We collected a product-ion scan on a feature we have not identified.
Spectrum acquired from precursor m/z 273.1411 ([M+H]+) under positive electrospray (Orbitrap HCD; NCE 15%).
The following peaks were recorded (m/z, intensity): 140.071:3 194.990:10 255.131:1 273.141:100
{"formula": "C13H18F2N2O2", "smiles": "O=C(NC1CC2(C1)CC2(F)F)C12CNCC1COC2"}
